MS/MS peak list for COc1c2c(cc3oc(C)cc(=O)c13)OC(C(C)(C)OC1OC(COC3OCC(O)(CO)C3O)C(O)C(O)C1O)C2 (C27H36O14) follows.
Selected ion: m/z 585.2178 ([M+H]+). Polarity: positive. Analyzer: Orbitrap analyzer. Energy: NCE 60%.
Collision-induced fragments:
-----
291.1227; I=100
273.1122; I=72
231.0652; I=66
243.0652; I=40
219.0651; I=35
216.0418; I=30
203.0702; I=24
245.1171; I=11
217.0496; I=10
241.0859; I=10
258.0885; I=10
205.0495; I=8
-----
